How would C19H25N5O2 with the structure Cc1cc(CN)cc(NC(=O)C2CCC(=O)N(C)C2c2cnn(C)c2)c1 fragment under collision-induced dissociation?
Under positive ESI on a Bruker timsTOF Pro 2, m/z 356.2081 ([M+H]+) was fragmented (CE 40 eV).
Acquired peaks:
# Tall (above 30% of base peak)
121.0769, 124.0876, 147.0561, 178.0982, 189.0667, 192.1140, 220.1088, 266.1295
Ion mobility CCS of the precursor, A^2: 187.0
